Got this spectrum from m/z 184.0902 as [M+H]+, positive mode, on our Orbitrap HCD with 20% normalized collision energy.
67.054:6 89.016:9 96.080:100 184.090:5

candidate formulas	C8H13N3S (-0.5 ppm), C7H15ClFNO (+1.7 ppm), C6H15FNO2P (+2.6 ppm)
formula	C8H13N3S
groups	tertiary amine; alkyne
smiles	C1(=S)NCN(C(C)(C)C#C)CN1
